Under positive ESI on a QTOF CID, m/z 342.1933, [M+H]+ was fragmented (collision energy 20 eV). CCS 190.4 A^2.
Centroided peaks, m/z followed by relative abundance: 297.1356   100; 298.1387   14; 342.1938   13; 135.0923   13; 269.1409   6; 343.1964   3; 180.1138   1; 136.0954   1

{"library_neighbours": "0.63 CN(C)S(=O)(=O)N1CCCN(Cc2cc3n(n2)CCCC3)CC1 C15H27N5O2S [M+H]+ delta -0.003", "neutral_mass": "341.1852", "candidate_formulas": "C13H26F3N5S (-0.2 ppm), C18H23N5O2 (+2.5 ppm), C10H28ClN9S (-4.9 ppm), C23H23N3 (-9.3 ppm), C16H22F3N5 (+9.7 ppm); 32 CHNOPSFCl formulas within 10 ppm", "formula": "C18H23N5O2", "neutral_losses": "C2H7N (dimethylamine or ethylamine) to 297.1356", "smiles": "CN(C)C(C(=O)Nc1ccc(N2CCOCC2)cn1)c1cccnc1"}
